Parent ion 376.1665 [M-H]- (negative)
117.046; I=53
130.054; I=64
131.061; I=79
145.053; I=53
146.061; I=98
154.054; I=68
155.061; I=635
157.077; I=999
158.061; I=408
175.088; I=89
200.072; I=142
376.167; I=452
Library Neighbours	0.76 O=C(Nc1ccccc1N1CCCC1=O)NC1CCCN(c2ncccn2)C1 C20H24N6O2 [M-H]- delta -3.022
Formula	C22H23N3O3
Fragments	158.061 C10H8NO-, 157.077 C10H9N2-, 155.061 C10H7N2-
Groups	amide; lactam; benzene ring
Smiles	c12ccc(CCCC(=O)Nc3ccccc3N3CCCC3=O)cc1CC(=O)N2
Instrument	Orbitrap ID-X, MSn scans merged into one pseudo-MS2
Collision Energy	NCE 20/40/45/60 merged
